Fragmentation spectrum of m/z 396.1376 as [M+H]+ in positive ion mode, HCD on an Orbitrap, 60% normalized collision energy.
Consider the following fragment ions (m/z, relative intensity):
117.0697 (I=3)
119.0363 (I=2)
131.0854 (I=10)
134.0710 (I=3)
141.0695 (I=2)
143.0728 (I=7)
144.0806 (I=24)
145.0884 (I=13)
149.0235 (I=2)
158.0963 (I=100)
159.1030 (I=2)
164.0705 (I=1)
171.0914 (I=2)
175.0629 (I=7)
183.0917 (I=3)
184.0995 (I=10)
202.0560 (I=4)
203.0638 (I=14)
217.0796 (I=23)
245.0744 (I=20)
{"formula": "C21H21N3O3S", "rdbe": "13", "groups": "amide; thioether; benzene ring; imidazole", "smiles": "Cc1cccc(-n2ccnc2SCC(=O)Nc2ccc3c(c2)OCCO3)c1C"}
